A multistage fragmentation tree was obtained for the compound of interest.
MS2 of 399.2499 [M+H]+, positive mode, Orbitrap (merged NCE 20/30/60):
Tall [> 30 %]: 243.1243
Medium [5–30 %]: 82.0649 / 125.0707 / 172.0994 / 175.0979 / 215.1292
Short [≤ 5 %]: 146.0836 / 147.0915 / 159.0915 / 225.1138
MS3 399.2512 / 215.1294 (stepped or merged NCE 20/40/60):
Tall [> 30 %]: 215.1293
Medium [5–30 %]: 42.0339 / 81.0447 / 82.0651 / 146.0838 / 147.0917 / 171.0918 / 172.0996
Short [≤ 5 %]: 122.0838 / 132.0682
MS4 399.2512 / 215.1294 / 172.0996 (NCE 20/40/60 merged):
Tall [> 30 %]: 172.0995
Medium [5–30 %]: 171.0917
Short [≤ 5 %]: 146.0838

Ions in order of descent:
C21H31N6O2+, minus C9H16N2O2 gives C12H15N4+, minus CH3N2 gives C11H12N2+
Formula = C21H30N6O2
Smiles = CC(=O)N1CCC(CN(C)C(=O)c2cn(-c3nc(C)cc(C)n3)nc2C(C)C)C1
